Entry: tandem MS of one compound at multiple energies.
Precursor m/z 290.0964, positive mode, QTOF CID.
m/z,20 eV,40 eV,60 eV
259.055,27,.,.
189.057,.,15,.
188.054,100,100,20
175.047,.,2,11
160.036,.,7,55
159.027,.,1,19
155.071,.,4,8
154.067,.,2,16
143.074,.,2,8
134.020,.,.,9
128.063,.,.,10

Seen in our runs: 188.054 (C11H10NS+) tops the low-energy scan, 160.036 (C10H8S+) tops the high-energy scan.
Which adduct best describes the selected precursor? [M+H]+. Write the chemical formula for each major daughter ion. 259.055 C13H11N2O2S+, 188.054 C11H10NS+, 160.036 C10H8S+, 159.027 C10H7S+. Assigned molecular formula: C14H15N3O2S. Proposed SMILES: CNC(=O)NC(=O)CNc1cccc(-c2ccsc2)c1.
